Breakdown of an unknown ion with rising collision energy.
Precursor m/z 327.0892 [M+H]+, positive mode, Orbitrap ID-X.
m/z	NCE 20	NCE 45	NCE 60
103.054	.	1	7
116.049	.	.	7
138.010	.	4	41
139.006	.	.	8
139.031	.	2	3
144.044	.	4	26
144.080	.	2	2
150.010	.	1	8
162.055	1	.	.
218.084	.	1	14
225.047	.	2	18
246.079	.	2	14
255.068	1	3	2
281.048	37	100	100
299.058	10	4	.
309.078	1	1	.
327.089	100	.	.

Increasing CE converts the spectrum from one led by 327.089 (C18H16ClN2O2+) to one led by 281.048 (C16H10ClN2O+).
{"fragments": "299.058 C16H12ClN2O2+; 281.048 C16H10ClN2O+; 246.079 C16H10N2O+; 218.084 C15H10N2+", "formula": "C18H15ClN2O2", "smiles": "CCOC(=O)c1cn(-c2ccc(Cl)cc2)nc1-c1ccccc1"}
